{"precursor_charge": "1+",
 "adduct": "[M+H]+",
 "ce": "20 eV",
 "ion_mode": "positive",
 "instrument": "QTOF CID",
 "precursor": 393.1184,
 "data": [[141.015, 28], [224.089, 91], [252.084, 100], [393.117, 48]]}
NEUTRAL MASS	392.1103
CANDIDATE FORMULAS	C20H19ClF2N2O2 (+2.1 ppm), C13H21N4O8P (+3.6 ppm), C12H25O12P (+7.0 ppm); 166 CHNOPSFCl formulas within 10 ppm
FORMULA	C20H19ClF2N2O2
SMILES	Cc1c(Cl)cccc1NC(=O)C1CCN(C(=O)c2ccc(F)cc2F)CC1
